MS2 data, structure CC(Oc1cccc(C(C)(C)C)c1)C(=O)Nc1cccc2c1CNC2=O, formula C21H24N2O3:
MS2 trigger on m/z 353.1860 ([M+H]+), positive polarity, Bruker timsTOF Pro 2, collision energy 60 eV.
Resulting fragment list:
[148.064:100]
[147.056:40]
[171.056:22]
[93.058:18]
[189.066:18]
[120.068:17]
[117.058:14]
[175.050:14]
[130.065:12]
[132.081:11]
[203.082:10]
[119.061:8]
[158.060:6]
[132.045:5]
[160.076:4]
[120.045:4]
[149.048:4]
[107.050:4]
[105.071:3]
[91.055:3]
